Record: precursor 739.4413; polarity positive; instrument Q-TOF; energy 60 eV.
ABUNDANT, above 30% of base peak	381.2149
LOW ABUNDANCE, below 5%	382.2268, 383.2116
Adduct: [2M+Na]+
Neutral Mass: 358.2256
Formula: C21H30N2O3
Fragments: 381.2149 C21H30N2NaO3+
